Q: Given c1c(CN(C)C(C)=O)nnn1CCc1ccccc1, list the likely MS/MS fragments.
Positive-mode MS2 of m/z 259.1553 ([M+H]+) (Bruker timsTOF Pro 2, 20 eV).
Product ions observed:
[259.1560 14] C14H19N4O+;
[231.1499 3];
[217.1455 82] C12H17N4+;
[189.1391 8];
[186.1034 3] C11H12N3+;
[158.0968 100];
[143.0738 2];
[131.0861 5];
[130.0654 4];
[129.0703 3];
[105.0703 33] C8H9+;
[103.0548 6] C8H7+;
[91.0546 43] C7H7+;
[74.0608 3] C3H8NO+
CCS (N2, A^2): 157.6
